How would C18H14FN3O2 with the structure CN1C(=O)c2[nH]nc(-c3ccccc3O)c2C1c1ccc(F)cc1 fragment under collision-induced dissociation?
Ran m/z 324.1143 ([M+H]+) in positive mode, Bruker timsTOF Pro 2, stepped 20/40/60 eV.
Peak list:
324.115 100 C18H15FN3O2+
295.089 40 C17H12FN2O2+
294.080 4 C17H11FN2O2+
278.085 6 C17H11FN2O+
275.082 4 C17H11N2O2+
267.093 6 C16H12FN2O+
265.076 4 C16H10FN2O+
250.069 12
249.077 6
222.072 6
221.070 4
220.068 5
202.059 4
176.052 5
171.056 3
123.025 7
120.045 3
95.030 5 C6H4F+
